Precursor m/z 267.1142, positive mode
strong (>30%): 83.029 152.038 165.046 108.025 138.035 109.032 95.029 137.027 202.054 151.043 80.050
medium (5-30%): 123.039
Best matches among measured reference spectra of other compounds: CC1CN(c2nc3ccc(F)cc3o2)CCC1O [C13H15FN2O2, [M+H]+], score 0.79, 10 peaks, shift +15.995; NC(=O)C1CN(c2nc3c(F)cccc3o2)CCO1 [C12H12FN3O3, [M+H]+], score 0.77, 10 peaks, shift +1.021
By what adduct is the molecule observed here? [M+H]+
Give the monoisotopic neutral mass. 266.1067
Which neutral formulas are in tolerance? C13H15FN2O3 (+1.0 ppm), C8H19ClN6S (-4.2 ppm), C7H16FN6O2P (+4.8 ppm), C11H12F2N6 (-8.4 ppm), C13H15F5 (-9.3 ppm); 21 CHNOPSFCl formulas within 10 ppm
Formula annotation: C13H15FN2O3
Contained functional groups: alcohol, methoxy, benzene ring, pyrrolidine, aryl fluoride
Translate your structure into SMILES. COCC1CC(O)CN1c1nc2c(F)cccc2o1
Instrument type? Bruker timsTOF Pro 2
Collision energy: 60 eV
Collision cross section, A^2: 155.2
